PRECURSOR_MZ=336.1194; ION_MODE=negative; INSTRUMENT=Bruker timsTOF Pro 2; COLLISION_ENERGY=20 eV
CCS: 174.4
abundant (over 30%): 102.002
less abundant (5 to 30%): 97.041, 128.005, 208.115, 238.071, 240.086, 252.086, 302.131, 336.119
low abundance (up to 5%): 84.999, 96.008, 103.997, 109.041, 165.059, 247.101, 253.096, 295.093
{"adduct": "[M-H]-", "candidate_formulas": "C12H23ClF3NO4 (-0.3 ppm), C16H20FN3O2S (+1.9 ppm), C11H15F4N7O (-2.2 ppm), C12H20FN3O7 (-5.5 ppm), C16H15N7O2 (-6.1 ppm); 59 CHNOPSFCl formulas within 10 ppm", "formula": "C16H20FN3O2S", "smiles": "C(C)(C)C(NC(=O)CSCc1nc(C)no1)c1ccc(F)cc1", "name": "N-[1-(4-fluorophenyl)-2-methylpropyl]-2-{[(3-methyl-1,2,4-oxadiazol-5-yl)methyl]sulfanyl}acetamide"}
